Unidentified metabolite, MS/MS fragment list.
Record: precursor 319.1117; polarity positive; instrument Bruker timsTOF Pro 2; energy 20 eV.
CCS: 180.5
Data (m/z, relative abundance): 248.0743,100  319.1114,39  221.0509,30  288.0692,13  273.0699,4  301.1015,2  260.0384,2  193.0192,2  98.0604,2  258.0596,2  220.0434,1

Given [M+H]+, one obtains M = 319.1117 - 1.0073 = 318.1044 Da.
64 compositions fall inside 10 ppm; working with C16H18N2O3S (+1.9 ppm; RDBE 9).
Peak-by-peak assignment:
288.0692 C15H14NO3S+, loss of methylamine (CH5N)
273.0699 C14H13N2O2S+, loss of ethanol (C2H6O)
248.0743 C13H14NO2S+, loss of C3H5NO
221.0509 C11H11NO2S+, loss of C5H8NO
Each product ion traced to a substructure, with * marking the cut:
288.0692 *CCC(Nc1ccc2sc(C(=O)OCC)cc2c1)C(*)=O
273.0699 *C(=O)c1cc2cc(NC3CCN(C)C3=O)ccc2s1
248.0743 *CC(*)Nc1ccc2sc(C(=O)OCC)cc2c1
221.0509 *Nc1ccc2sc(C(=O)OCC)cc2c1
Record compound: ethyl 5-[(1-methyl-2-oxopyrrolidin-3-yl)amino]-1-benzothiophene-2-carboxylate [C16H18N2O3S] s1c(C(=O)OCC)cc2cc(NC3CCN(C)C3=O)ccc12
